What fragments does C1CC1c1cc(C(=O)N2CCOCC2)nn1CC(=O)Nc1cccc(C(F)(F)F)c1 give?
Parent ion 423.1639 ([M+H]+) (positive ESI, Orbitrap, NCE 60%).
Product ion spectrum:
# over 30%
149.070 [C8H9N2O+], 100.075 [C5H10NO+], 98.060 [C5H8NO+], 121.075 [C7H9N2+], 86.060 [C4H8NO+]
# 5 to 30%
280.129, 128.070, 94.065 [C6H8N+]
